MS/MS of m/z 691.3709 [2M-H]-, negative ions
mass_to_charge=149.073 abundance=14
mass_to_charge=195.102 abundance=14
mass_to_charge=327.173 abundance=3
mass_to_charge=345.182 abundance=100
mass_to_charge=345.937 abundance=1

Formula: C19H26N2O4
Fragments: 345.182 C19H25N2O4-; 327.173 C19H23N2O3-; 195.102 C11H15O3-; 149.073 C8H9N2O-
Smiles: CC(=O)Nc1ccc(NC(=O)C(C)(CC(=O)O)C2CCCCC2)cc1
Instrument: Bruker timsTOF Pro 2
Collision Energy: 40 eV
Ccs: 265.2
